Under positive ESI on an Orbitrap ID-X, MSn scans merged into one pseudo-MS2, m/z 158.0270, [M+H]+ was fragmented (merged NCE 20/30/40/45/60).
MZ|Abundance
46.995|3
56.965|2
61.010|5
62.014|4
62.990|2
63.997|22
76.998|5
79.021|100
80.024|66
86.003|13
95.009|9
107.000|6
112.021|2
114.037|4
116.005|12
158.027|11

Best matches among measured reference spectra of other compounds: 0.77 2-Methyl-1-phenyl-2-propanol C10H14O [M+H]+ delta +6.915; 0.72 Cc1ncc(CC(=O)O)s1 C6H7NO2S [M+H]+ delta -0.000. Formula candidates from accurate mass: C6H7NO2S (-0.2 ppm), C4HF2N5 (-1.8 ppm). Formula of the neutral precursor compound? C6H7NO2S. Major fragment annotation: 114.037 C5H8NS+. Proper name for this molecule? dimethyl-1,2-thiazole-4-carboxylic acid. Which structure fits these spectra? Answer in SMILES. Cc1nsc(C)c1C(=O)O.
